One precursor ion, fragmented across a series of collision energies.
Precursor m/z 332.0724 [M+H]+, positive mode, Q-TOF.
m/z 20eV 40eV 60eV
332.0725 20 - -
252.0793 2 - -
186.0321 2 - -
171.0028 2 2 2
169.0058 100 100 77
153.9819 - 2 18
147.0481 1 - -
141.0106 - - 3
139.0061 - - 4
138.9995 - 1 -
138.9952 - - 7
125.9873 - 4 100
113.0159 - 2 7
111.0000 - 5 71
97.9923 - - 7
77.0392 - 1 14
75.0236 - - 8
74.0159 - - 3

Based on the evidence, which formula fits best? C14H18ClNO4S
Assigned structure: COc1cc(Cl)ccc1C(=O)NCC1(CS(C)(=O)=O)CC1
